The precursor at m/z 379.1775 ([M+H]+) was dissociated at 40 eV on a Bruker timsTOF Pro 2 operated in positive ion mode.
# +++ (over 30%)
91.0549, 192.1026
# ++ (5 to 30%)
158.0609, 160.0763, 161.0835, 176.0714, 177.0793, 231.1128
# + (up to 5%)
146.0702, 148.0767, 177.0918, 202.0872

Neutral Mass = 378.1692
Precursor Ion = C21H23N4O3+
Fragments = 192.1026 C11H14NO2+; 176.0714 C10H10NO2+; 160.0763 C10H10NO+; 158.0609 C10H8NO+; 91.0549 C7H7+
Diagnostic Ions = 91.0549 = benzyl/tropylium
Formula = C21H22N4O3
Groups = amide; methoxy; benzene ring
Smiles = COc1cc2c(cc1OC)CN(C(=O)c1cn(Cc3ccccc3)nn1)CC2
